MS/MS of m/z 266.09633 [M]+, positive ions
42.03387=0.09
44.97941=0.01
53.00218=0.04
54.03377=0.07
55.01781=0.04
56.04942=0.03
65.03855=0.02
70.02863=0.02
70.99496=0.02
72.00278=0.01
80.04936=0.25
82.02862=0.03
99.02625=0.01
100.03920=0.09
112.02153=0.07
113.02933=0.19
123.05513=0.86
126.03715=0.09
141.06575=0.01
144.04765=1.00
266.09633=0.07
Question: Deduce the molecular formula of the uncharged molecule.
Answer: C12H16N3O2S+
Question: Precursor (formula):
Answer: C12H16N3O2S+
Question: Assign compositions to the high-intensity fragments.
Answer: 144.04765 C6H10NOS+; 126.03715 C6H8NS+; 123.05513 C6H7N2O+; 113.02933 C5H7NS+; 112.02153 C5H6NS+
Question: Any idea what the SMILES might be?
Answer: Cc1ncc(C[n+]2csc(CCO)c2C)c(=O)[nH]1
Question: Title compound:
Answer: Oxythiamine
Question: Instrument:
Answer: Orbitrap ID-X, MSn scans merged into one pseudo-MS2
Question: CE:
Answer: stepped or merged NCE 20/30/40/60
